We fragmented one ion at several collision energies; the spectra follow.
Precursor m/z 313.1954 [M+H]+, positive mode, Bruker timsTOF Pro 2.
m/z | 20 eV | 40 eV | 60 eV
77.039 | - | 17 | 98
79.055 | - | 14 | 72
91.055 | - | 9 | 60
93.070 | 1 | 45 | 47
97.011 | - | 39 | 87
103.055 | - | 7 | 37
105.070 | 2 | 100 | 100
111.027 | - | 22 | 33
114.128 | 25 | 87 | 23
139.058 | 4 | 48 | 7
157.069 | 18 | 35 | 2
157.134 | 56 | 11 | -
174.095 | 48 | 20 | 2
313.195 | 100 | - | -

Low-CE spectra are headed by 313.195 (C16H29N2O2S+); high-CE spectra are headed by 105.070 (C8H9+).
1. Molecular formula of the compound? C16H28N2O2S
2. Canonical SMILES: CCCC1(CNC(=O)NC2CCOC3(CCSC3)C2)CC1
